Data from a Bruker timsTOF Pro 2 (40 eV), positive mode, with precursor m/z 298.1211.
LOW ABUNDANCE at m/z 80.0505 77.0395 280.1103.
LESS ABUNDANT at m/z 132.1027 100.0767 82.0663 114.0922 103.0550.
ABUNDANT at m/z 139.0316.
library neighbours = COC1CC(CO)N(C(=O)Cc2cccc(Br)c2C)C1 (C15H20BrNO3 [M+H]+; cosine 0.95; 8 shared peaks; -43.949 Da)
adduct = [M+H]+
neutral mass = 297.1132
formula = C15H20ClNO3
groups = amide; alcohol; methoxy; benzene ring; pyrrolidine; aryl chloride
smiles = COC1CC(CO)N(C(=O)Cc2cccc(C)c2Cl)C1
